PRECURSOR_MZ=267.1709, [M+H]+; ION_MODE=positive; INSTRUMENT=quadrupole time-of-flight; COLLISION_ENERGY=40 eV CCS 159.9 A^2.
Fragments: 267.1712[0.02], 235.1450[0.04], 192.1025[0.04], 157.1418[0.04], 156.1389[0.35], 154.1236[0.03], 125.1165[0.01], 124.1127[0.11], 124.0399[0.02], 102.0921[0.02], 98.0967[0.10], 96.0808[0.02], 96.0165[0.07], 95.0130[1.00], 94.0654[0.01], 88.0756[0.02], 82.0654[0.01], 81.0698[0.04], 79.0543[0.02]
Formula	C14H22N2O3
Smiles	COCCN1CCC(CNC(=O)c2ccoc2)CC1
